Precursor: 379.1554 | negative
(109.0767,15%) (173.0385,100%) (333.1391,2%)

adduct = [M-H]-
candidate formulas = C15H26ClFN4O4 (0.0 ppm), C16H24N6O3S (-1.0 ppm), C12H23F2N8O2P (-6.0 ppm), C15H26ClF5N2O (-7.1 ppm), C11H24N8O5S (+9.6 ppm); 97 CHNOPSFCl formulas within 10 ppm
formula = C16H24N6O3S
precursor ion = C16H23N6O3S-
smiles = Cc1cc(N2CCCC(NS(=O)(=O)c3c[nH]c(C(C)C)n3)C2=O)n(C)n1
instrument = Bruker timsTOF Pro 2
collision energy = 20 eV
ccs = 197.9
